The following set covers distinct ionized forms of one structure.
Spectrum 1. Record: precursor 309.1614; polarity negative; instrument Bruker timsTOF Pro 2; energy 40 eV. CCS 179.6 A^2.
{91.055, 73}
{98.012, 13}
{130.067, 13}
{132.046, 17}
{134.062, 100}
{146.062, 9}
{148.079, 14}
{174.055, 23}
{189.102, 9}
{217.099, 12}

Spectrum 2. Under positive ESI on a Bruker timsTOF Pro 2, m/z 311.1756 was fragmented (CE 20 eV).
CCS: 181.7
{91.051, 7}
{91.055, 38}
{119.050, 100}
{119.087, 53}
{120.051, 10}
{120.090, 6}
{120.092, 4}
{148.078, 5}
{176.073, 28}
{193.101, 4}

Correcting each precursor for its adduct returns 310.1687 from 309.1614 as [M-H]-; 310.1683 from 311.1756 as [M+H]+.
- Provide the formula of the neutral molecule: C19H22N2O2
- Formula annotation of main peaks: from the [M+H]+ precursor, 176.073 C10H10NO2+; 148.078 C9H10NO+; 119.087 C9H11+; 119.050 C8H7O+; 91.055 C7H7+
- Identify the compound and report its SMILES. O=C(NCC(=O)NC(CC)c1ccccc1)c1ccccc1C
- Annotated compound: 2-[(2-methylphenyl)formamido]-N-(1-phenylpropyl)acetamide
